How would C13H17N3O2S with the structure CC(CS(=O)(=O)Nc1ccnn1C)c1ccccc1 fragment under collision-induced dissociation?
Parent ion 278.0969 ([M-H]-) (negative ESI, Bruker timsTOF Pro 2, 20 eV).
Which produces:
96.0567 999
160.0188 313
278.0978 386
